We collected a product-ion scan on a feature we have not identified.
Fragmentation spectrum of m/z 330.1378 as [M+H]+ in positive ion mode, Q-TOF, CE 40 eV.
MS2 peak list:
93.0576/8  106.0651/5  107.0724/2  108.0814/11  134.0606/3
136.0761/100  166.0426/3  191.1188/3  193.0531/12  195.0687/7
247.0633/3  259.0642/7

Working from [M+H]+: M = 330.1378 - 1.0073 = 329.1305 Da.
formula_candidates=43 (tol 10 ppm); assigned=C18H20ClN3O; error=+3.1 ppm; rdbe=10
Product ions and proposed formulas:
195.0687 C10H12ClN2+, loss of C8H9NO
193.0531 C10H10ClN2+, loss of C8H11NO
136.0761 C8H10NO+, loss of C10H11ClN2
108.0814 C7H10N+, loss of C11H11ClN2O
93.0576 C6H7N+, loss of C12H14ClN2O
Each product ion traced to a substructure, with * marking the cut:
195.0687 *N1CCNC(c2ccc(Cl)cc2)C1
193.0531 *N1CCNC(c2ccc(Cl)cc2)C1
136.0761 *C(=O)c1cncc(CC)c1
108.0814 *c1cncc(CC)c1
Answer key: 3-(4-chlorophenyl)-1-(5-ethylpyridine-3-carbonyl)piperazine (C18H20ClN3O); SMILES CCc1cncc(C(=O)N2CCNC(c3ccc(Cl)cc3)C2)c1
